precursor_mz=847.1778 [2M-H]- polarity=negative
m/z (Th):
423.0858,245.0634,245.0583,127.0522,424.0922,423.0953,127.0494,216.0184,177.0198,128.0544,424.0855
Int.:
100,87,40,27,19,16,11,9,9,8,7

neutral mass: 424.0927
formula: C19H21FN2O4S2
precursor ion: C38H41F2N4O8S4-
fragments: 127.0494 C5H7N2O2-
smiles: CCN(CC(=O)NC1CCS(=O)(=O)C1)C(=O)c1ccc(-c2ccc(F)cc2)s1
instrument: Bruker timsTOF Pro 2
collision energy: 20/40/60 eV combined
ccs: 276.7
